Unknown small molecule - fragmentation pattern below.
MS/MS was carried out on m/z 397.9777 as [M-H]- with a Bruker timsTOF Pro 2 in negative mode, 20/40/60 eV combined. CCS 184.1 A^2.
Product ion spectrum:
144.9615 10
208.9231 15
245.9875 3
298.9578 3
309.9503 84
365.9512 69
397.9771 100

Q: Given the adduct [M-H]-, what is the neutral mass? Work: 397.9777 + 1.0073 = 398.9850 Da.
198 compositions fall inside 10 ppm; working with C15H11Cl2N3O4S (+0.6 ppm; RDBE 11).
So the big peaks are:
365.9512 C14H6Cl2N3O3S-, loss of methanol (CH4O)
208.9231 C6H3Cl2O2S-, loss of C9H7N3O2
144.9615 C6H3Cl2-, loss of C9H7N3O4S
Structural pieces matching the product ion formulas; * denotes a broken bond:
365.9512 *C(=O)c1n[nH]c2ccc(NS(=O)(=O)c3ccc(Cl)c(Cl)c3)cc12
208.9231 *S(=O)(=O)c1ccc(Cl)c(Cl)c1
144.9615 *c1ccc(Cl)c(Cl)c1
Note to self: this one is COC(=O)c1n[nH]c2ccc(NS(=O)(=O)c3ccc(Cl)c(Cl)c3)cc12, C15H11Cl2N3O4S.
Be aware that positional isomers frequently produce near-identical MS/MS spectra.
